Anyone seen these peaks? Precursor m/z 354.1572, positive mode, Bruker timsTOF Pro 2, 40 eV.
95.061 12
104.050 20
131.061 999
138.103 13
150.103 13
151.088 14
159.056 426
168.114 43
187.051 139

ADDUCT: [M+H]+
CANDIDATE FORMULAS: C14H27NO7S (-2.5 ppm), C18H19N5O3 (+3.2 ppm), C10H24ClN9OS (-3.9 ppm), C15H23ClF3N3O (+5.0 ppm); 50 CHNOPSFCl formulas within 10 ppm
FORMULA: C18H19N5O3
FRAGMENTS: 187.051 C10H7N2O2+, 159.056 C9H7N2O+, 131.061 C8H7N2+
SMILES: Cn1nccc1C1OCCC1NC(=O)Cn1c(=O)cnc2ccccc21
